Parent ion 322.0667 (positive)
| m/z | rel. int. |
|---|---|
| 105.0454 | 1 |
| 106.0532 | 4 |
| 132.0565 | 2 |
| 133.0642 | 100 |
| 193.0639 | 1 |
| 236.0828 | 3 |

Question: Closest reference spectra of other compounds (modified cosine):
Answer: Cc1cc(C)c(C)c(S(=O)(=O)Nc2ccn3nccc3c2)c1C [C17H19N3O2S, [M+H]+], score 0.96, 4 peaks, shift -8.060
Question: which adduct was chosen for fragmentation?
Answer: [M+H]+
Question: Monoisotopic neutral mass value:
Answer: 321.0583
Question: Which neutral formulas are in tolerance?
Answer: C11H13F2N3O4S (-0.2 ppm), C9H15F3NO6P (+1.6 ppm), C15H16NO3PS (+1.8 ppm), C14H12FN3O3S (+3.4 ppm), C10H11N9S2 (+4.8 ppm); 77 CHNOPSFCl formulas within 10 ppm
Question: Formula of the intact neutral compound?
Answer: C14H12FN3O3S
Question: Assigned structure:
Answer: c1(OC)ccc(S(=O)(=O)Nc2cccc3[nH]cnc23)c(F)c1
Question: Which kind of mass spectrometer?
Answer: Bruker timsTOF Pro 2
Question: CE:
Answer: 40 eV
Question: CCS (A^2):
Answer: 168.8
